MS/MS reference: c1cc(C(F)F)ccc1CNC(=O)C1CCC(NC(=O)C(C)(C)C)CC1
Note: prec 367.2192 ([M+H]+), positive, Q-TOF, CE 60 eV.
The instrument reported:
79.0546 = 3 "C6H7+"; 81.0706 = 10 "C6H9+"; 91.0548 = 39 "C7H7+"; 101.0388 = 3 "C8H5+"; 102.0918 = 5 "C5H12NO+"; 121.0453 = 4 "C8H6F+"; 126.0916 = 7 "C7H12NO+"; 141.0515 = 100 "C8H7F2+"
CCS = 185.1
